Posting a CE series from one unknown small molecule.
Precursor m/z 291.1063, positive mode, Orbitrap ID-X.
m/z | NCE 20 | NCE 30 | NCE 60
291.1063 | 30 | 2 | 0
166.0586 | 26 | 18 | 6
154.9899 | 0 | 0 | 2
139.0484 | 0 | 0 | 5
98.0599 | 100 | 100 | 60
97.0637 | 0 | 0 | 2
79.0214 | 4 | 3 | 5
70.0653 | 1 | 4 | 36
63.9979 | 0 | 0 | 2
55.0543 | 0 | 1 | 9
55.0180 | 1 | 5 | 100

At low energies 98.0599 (C5H8NO+) dominates the spectrum; 55.0180 (C3H3O+) does so at high energies.
adduct: [M+H]+
fragments: 166.0586 C5H7F3N3+, 98.0599 C5H8NO+, 70.0653 C4H8N+, 55.0180 C3H3O+
formula: C11H13F3N4O2
smiles: C1CC(=O)NC(C(=O)Nc2cnn(CC(F)(F)F)c2)C1
